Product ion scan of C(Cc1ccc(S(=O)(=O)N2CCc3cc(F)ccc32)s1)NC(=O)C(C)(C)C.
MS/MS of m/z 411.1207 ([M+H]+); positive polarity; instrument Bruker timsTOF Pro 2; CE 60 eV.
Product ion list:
strong (>30%): 136.0562 [C8H7FN+] 137.0639
medium (5-30%): 109.0455 [C7H6F+]
weak (<5%): 110.0187 [C6H6S+]
CCS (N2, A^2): 198.5
